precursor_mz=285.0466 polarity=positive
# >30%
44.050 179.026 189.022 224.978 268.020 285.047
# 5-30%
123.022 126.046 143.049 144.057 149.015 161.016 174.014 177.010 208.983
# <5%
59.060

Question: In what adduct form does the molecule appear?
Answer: [M+H]+
Question: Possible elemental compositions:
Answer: C10H7ClF2N6 (+1.6 ppm), C12H13ClN2O2S (+2.5 ppm), C7H8ClF3N6O (-2.5 ppm), C8H6F2N8S (-3.9 ppm), C9H12Cl2F2N4 (-4.9 ppm); 31 CHNOPSFCl formulas within 5 ppm
Question: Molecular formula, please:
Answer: C12H13ClN2O2S
Question: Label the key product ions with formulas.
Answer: 268.020 C12H11ClNO2S+; 224.978 C10H6ClO2S+; 208.983 C10H6ClOS+; 161.016 C10H6Cl+; 126.046 C10H6+; 123.022 C2H7N2O2S+; 59.060 C2H7N2+; 44.050 C2H6N+
Question: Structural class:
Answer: Naphthalene sulfonic acids and derivatives
Question: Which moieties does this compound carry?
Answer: primary amine; sulfonamide; benzene ring; aryl chloride
Question: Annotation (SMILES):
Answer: NCCNS(=O)(=O)c1cccc2c(Cl)cccc12
Question: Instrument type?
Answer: Orbitrap ID-X
Question: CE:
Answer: NCE 20/30/60 merged
